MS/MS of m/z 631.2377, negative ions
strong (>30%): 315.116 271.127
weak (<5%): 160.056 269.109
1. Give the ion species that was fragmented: [2M-H]-
2. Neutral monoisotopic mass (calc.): 316.1223
3. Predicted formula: C17H17FN2O3
4. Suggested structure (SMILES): Cc1nc2cc(F)ccc2cc1C(=O)N1CCCCC1C(=O)O
5. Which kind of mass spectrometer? Bruker timsTOF Pro 2
6. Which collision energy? stepped 20/40/60 eV
7. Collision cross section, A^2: 239.4
